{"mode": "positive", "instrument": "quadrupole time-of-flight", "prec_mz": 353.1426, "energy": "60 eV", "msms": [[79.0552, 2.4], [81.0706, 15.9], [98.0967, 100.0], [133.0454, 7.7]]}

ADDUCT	[M+H]+
FORMULA	C18H22ClFN2O2
GROUPS	amide, benzene ring, aryl fluoride, aryl chloride
SMILES	Clc1ccc(C2CC2NC(=O)C(CC2CCC2)NC(C)=O)cc1F
